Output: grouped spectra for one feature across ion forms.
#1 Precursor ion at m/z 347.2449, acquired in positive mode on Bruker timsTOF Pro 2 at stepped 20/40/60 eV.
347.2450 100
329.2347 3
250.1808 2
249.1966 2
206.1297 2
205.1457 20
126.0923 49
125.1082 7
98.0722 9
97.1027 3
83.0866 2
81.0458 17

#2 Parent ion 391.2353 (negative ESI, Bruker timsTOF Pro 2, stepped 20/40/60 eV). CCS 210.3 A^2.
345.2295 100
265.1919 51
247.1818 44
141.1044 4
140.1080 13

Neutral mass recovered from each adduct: 346.2376 from 347.2449 as [M+H]+, 346.2371 from 391.2353 as [M+HCOO]-.
Give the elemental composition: C19H30N4O2
Main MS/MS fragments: from the [M+HCOO]- precursor, 345.2295 C19H29N4O2-, 265.1919 C15H25N2O2-, 247.1818 C15H23N2O-, 141.1044 C7H13N2O-, 140.1080 C8H14NO-
Compound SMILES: O=C(CC1CCCCC1)NC1CCC(C(=O)NCc2ncc[nH]2)CC1
